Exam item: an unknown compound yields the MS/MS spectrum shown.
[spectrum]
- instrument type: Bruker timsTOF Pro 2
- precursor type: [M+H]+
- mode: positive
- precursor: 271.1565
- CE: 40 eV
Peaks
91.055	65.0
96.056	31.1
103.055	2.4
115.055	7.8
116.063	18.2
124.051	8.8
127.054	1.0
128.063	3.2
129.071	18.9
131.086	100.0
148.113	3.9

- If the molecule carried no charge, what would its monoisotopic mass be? 270.1481
- What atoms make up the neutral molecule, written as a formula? C15H18N4O
- Which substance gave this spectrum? 1-(1-ethyl-2,3-dihydro-1H-isoindol-2-yl)-2-(3-methyl-1H-1,2,4-triazol-5-yl)ethan-1-one
- Compound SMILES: CCC1c2ccccc2CN1C(=O)Cc1nc(C)n[nH]1
